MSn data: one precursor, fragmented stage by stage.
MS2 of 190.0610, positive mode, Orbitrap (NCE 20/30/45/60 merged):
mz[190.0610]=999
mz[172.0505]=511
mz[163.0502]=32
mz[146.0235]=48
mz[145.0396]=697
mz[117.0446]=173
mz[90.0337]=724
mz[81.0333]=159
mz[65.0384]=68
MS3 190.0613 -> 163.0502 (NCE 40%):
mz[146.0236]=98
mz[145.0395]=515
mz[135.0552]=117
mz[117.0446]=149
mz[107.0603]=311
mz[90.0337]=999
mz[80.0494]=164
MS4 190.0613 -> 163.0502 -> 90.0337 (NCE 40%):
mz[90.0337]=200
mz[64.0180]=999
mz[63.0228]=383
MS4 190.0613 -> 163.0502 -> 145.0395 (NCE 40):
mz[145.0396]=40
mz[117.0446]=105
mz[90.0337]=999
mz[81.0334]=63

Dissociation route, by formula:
C9H8N3O2+ -(CHN)-> C8H7N2O2+ -(H2O)-> C8H5N2O+
PRECURSOR_TYPE: [M+H]+. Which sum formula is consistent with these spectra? C9H7N3O2. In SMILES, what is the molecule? O=C(O)c1ccccc1-n1cncn1.
